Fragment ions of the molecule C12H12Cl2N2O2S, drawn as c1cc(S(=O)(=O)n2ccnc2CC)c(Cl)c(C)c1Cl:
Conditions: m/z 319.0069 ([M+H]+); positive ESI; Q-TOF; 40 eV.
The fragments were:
158.9769 100
123.0001 19
174.9717 17
95.0608 14
